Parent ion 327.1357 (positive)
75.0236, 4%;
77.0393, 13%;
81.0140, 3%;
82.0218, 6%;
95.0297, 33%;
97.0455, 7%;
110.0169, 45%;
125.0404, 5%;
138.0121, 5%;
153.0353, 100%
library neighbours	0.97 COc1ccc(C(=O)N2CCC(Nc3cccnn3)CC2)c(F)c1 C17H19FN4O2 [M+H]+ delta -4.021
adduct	[M+H]+
formula	C15H19FN2O5
fragments	153.0353 C8H6FO2+, 110.0169 C6H3FO+, 95.0297 C6H4F+
smiles	COc1ccc(C(=O)N2CC(O)C(N(C)CC(=O)O)C2)c(F)c1
instrument	Bruker timsTOF Pro 2
collision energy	60 eV
ccs	172.6
